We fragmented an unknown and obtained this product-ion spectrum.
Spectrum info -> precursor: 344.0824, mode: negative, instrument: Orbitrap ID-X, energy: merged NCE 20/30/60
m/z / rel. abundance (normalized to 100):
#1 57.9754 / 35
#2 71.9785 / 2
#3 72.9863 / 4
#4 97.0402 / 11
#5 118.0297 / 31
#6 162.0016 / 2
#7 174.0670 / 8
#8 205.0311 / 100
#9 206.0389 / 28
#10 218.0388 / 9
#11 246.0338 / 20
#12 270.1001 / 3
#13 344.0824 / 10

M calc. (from [M-H]-): 344.0824 + 1.0073 = 345.0897 Da
Within 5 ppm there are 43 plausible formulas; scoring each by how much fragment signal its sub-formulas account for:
C15H15N5O3S +0.3 ppm, 100%
C11H19F3N3O2PS +2.6 ppm, 96%
C10H16ClN9OS +2.8 ppm, 100%
C12H16FN5O4S -3.0 ppm, 100%
C13H20N3O4PS -4.5 ppm, 100%
Result: C15H15N5O3S (+0.3 ppm, RDBE 11). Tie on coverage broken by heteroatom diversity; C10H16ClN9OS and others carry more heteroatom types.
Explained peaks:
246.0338 C11H8N3O2S-, loss of C4H6N2O
218.0388 C10H8N3OS-, loss of C5H6N2O2
206.0389 C9H8N3OS-, loss of C6H6N2O2
205.0311 C9H7N3OS-, loss of C6H7N2O2
174.0670 C9H8N3O-, loss of C6H6N2O2S
97.0402 C4H5N2O-, loss of C11H9N3O2S
57.9754 CNS-, loss of C14H14N4O3
Explained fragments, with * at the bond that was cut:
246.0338 *C(=O)CSc1nnc(-c2ccc(O)cc2)n1C
218.0388 *CSc1nnc(-c2ccc(O)cc2)n1C
206.0389 *Sc1nnc(-c2ccc(O)cc2)n1C
205.0311 *Sc1nnc(-c2ccc(O)cc2)n1C
Answer: C15H15N5O3S, Cc1cc(NC(=O)CSc2nnc(-c3ccc(O)cc3)n2C)no1
